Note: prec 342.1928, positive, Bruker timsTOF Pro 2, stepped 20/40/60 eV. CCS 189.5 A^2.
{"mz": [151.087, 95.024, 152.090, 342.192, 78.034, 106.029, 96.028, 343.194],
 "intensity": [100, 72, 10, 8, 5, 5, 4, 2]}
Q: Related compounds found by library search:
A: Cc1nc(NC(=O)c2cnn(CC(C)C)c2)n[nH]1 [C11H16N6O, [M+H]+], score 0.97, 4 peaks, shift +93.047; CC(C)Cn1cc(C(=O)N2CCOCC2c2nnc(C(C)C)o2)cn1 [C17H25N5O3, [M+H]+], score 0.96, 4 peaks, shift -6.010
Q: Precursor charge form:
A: [M+H]+
Q: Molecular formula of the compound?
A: C18H23N5O2
Q: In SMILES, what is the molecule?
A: O=C(c1cnn(CC(C)C)c1)N1CCN(C(=O)c2cccnc2)CC1
Q: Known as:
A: 1-[1-(2-methylpropyl)-1H-pyrazole-4-carbonyl]-4-(pyridine-3-carbonyl)piperazine
